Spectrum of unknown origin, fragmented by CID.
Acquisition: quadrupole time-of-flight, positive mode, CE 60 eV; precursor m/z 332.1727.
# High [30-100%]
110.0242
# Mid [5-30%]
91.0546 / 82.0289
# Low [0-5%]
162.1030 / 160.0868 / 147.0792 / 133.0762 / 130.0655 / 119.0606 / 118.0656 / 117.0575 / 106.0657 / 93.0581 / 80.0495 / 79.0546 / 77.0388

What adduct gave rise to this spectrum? [M+H]+. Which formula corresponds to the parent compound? C16H21N5O3. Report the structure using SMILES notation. COCc1n[nH]c(C2CN(C(=O)c3coc(C)n3)CC2C2CC2)n1.
